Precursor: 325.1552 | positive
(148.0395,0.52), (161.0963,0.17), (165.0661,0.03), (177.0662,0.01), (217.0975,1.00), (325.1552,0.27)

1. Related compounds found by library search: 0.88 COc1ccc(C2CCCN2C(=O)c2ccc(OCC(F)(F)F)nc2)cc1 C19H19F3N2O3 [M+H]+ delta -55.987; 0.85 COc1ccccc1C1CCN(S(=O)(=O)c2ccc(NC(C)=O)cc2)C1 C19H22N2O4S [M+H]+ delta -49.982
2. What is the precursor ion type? [M+H]+
3. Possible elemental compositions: C12H26ClN4O2P (-0.8 ppm), C19H20N2O3 (+1.6 ppm), C16H21FN2O4 (-1.9 ppm), C15H24F3O2P (+4.1 ppm); 21 CHNOPSFCl formulas within 5 ppm
4. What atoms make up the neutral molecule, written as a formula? C19H20N2O3
5. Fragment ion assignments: 217.0975 C12H13N2O2+, 165.0661 C8H9N2O2+, 161.0963 C11H13O+, 148.0395 C8H6NO2+
6. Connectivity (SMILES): c1(C(N)=O)cccc(C(=O)N2CCCC2c2ccccc2OC)c1
7. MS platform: Orbitrap ID-X
8. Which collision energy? NCE 15
